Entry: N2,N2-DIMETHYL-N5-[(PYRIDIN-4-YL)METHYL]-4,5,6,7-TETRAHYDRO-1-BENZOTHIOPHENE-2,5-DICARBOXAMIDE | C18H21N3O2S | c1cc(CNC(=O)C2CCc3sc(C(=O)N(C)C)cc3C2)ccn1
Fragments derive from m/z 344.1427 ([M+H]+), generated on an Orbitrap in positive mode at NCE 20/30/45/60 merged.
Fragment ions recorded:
+++ (above 30% of base peak): m/z 163.0211, 344.1425
++ (5-30%): m/z 72.0443, 109.0759, 135.0261, 191.0160
+ (below 5%): m/z 91.0541, 92.0493, 137.0418, 299.0856
